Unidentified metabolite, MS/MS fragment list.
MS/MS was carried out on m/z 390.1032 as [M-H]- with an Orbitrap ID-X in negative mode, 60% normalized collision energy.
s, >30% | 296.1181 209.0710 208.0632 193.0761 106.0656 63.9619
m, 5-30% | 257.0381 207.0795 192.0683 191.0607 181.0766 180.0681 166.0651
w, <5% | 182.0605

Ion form [M-H]-; neutral M computed as 390.1032 + 1.0073 = 391.1105.
Accurate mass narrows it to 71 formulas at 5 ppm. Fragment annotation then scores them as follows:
C11H19FN9O2PS +0.2 ppm, 100%
C20H17N5O2S +0.5 ppm, 100%
C17H18FN5O3S -2.5 ppm, 100%
Coverage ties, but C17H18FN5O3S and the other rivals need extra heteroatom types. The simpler C20H17N5O2S is right (+0.5 ppm; RDBE 15).
Main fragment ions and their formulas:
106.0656 C7H8N-, loss of C13H8N4O2S
63.9619 O2S-, loss of C20H16N5
Structural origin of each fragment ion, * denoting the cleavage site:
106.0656 *Nc1ccccc1C
Note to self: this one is Cc1ccccc1NS(=O)(=O)c1ccc(-c2ccc(-n3cnnn3)cc2)cc1, C20H17N5O2S.
